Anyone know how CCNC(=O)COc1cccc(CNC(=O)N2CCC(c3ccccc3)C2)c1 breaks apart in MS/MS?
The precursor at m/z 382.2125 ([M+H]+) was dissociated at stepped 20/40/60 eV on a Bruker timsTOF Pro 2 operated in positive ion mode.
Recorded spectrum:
91.0543 [545] [C7H7+], 121.0650 [231] [C8H9O+], 131.0860 [1000] [C10H11+], 148.1127 [880] [C10H14N+], 174.0919 [446] [C11H12NO+], 192.1026 [432] [C11H14NO2+], 382.2130 [867] [C22H28N3O3+]
Collision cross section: 189.2
